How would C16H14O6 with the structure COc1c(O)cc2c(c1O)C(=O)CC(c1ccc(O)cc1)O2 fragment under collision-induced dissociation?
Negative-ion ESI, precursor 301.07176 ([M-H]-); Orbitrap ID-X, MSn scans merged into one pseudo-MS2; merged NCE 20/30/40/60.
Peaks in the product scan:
65.00322 (rel. int. 0.30), 82.00600 (rel. int. 0.37), 110.00088 (rel. int. 1.00) C5H2O3-, 119.05018 (rel. int. 0.38) C8H7O-, 124.01665 (rel. int. 0.19) C6H4O3-, 137.99582 (rel. int. 0.21) C6H2O4-, 139.00350 (rel. int. 0.21) C6H3O4-, 165.99077 (rel. int. 0.51) C7H2O5-, 166.99851 (rel. int. 0.27) C7H3O5-, 180.00650 (rel. int. 0.29) C8H4O5-, 286.04824 (rel. int. 0.94) C15H10O6-, 301.07107 (rel. int. 0.77) C16H13O6-
